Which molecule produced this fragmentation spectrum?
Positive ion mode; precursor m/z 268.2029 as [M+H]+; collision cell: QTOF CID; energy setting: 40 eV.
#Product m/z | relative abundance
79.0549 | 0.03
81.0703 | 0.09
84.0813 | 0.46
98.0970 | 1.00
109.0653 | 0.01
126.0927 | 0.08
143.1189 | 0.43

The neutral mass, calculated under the [M+H]+ assumption, is 268.2029 - 1.0073 = 267.1956 Da.
A 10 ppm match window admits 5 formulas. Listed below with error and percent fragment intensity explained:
C11H26FN3O3 -0.7 ppm, 1%
C7H25N9S +1.0 ppm, 70%
C14H25N3O2 +3.5 ppm, 100%
C7H22FN9O +9.3 ppm, 91%
C14H25N3O2 was retained as the molecular formula: +3.5 ppm, RDBE 4, best fragment agreement.
Can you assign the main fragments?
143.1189 C7H15N2O+, loss of C7H11NO
126.0927 C7H12NO+, loss of C7H14N2O
98.0970 C6H12N+, loss of C8H14N2O2
84.0813 C5H10N+, loss of C9H16N2O2; tetrahydropyridinium (piperidine type)
81.0703 C6H9+, loss of C8H17N3O2
Substructure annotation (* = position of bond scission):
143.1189 *N1CCCC(NC(C)=O)C1
126.0927 *C(=O)C1(N)CCCCC1
98.0970 *C1(N)CCCCC1
84.0813 *C1CCCN(*)C1
Taken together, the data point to CC(=O)NC1CCCN(C(=O)C2(N)CCCCC2)C1 (C14H25N3O2).
